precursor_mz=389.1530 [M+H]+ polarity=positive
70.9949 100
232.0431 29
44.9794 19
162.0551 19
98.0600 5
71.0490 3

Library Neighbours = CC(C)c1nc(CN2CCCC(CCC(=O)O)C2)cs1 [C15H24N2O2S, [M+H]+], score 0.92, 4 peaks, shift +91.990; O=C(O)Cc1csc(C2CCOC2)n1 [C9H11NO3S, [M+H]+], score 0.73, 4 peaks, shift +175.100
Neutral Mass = 388.1457
Formula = C20H24N2O4S
Fragments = 232.0431 C12H10NO2S+, 98.0600 C5H8NO+, 71.0490 C4H7O+
Smiles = COC(=O)c1ccc(-c2nc(CN3CCOC(C4CCCO4)C3)cs2)cc1
Instrument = Orbitrap ID-X
Collision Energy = NCE 60
